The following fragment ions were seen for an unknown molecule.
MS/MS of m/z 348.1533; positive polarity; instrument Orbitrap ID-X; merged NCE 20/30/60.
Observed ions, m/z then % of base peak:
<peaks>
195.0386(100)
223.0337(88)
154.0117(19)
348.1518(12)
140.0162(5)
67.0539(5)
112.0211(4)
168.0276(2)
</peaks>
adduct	[M+H]+
fragments	223.0337 C10H8FN2OS+, 195.0386 C9H8FN2S+, 154.0117 C7H5FNS+
formula	C18H22FN3OS
rdbe	9
groups	amide; aniline nitrogen; benzene ring; thiazole; aryl fluoride
smiles	CN(CC(=O)NCCC1=CCCCC1)c1nc2c(F)cccc2s1
